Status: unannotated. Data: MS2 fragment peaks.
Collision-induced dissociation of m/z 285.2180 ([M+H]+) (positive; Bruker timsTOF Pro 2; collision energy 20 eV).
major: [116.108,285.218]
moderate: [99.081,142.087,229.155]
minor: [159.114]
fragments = 229.155 C11H21N2O3+; 142.087 C7H12NO2+; 116.108 C6H14NO+; 99.081 C6H11O+
formula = C15H28N2O3
groups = alcohol, urea, pyrrolidine
smiles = CC(C)(C)OC1CC(NC(=O)N2CCC(CCO)C2)C1
name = 3-(2-hydroxyethyl)-N-[(1r,3r)-3-(tert-butoxy)cyclobutyl]pyrrolidine-1-carboxamide
